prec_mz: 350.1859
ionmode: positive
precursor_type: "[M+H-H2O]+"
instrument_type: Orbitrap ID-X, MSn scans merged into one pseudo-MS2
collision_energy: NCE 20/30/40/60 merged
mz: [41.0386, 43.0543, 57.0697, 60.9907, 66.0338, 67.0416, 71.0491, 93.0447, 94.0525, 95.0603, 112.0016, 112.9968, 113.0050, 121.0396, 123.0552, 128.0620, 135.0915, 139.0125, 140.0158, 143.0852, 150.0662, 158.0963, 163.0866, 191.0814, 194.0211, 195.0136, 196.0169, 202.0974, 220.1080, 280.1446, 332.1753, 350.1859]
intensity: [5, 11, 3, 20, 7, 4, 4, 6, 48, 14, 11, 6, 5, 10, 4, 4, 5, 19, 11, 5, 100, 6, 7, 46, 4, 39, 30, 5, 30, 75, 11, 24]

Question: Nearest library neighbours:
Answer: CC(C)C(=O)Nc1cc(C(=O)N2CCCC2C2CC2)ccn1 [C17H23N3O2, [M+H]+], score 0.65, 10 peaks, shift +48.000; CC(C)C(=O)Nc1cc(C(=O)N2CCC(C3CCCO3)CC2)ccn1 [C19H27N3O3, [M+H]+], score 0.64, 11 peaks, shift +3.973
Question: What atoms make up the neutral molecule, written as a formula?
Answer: C21H25N3O3
Question: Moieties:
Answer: amide, alcohol, benzene ring, pyridine, piperidine
Question: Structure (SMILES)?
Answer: CC(C)C(=O)Nc1cc(C(=O)N2CCC(O)(c3ccccc3)CC2)ccn1
